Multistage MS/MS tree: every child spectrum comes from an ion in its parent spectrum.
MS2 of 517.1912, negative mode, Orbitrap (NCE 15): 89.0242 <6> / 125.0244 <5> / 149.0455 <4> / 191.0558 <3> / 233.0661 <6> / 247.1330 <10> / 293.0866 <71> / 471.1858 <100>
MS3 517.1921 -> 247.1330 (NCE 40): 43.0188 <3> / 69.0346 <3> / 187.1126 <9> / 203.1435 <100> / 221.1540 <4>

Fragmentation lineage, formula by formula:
C23H33O13- -(C8H14O10)-> C15H19O3-
Question: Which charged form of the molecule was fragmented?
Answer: [M+HCOO]-
Question: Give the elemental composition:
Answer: C22H32O11
Question: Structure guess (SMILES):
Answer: CC(C)=CCc1cc(OC2OC(COC3OCC(O)(CO)C3O)C(O)C(O)C2O)ccc1O
